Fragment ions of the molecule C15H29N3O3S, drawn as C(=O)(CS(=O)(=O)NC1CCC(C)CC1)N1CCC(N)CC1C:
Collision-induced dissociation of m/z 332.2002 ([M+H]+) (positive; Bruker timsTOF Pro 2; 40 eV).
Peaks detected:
81.0705 <17> = C6H9+ | 98.0971 <83> = C6H12N+ | 110.0969 <16> = C7H12N+ | 139.1238 <19> = C8H15N2+ | 148.0072 <15> = C4H6NO3S+ | 201.0705 <65> = C8H13N2O2S+ | 202.0552 <100> = C8H12NO3S+ | 219.0802 <27> = C8H15N2O3S+
CCS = 183.1
